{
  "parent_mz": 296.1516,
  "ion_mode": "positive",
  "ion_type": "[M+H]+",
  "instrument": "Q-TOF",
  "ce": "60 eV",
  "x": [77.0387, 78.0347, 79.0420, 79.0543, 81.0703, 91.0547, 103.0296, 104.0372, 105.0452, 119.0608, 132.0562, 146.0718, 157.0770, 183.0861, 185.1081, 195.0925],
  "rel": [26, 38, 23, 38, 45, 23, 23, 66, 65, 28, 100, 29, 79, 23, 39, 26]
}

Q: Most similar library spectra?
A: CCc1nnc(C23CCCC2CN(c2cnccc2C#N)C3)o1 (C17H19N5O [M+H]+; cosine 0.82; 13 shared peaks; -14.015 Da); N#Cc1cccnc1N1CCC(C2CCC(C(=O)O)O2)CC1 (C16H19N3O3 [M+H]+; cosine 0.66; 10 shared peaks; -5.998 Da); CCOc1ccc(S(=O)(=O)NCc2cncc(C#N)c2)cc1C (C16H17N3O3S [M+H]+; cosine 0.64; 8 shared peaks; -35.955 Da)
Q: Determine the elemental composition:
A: C16H17N5O
Q: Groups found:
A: nitrile, pyridine, pyrrolidine
Q: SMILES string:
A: Cc1nnc(C23CCCC2CN(c2cnccc2C#N)C3)o1
Q: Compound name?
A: 3-[(3aR,6aR)-3a-(5-methyl-1,3,4-oxadiazol-2-yl)-octahydrocyclopenta[c]pyrrol-2-yl]pyridine-4-carbonitrile
